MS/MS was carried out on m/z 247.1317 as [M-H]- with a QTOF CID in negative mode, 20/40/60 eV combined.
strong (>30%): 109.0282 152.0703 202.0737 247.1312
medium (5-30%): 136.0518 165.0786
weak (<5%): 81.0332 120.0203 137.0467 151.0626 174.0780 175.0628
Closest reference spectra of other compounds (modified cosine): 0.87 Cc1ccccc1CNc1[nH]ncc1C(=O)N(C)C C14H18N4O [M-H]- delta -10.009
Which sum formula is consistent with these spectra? C11H16N6O
Major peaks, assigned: 202.0737 C9H8N5O-; 165.0786 C7H9N4O-; 152.0703 C6H8N4O-; 137.0467 C5H5N4O-; 136.0518 C6H6N3O-
Enter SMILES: CN(C)C(=O)c1cn[nH]c1NCc1ccnn1C
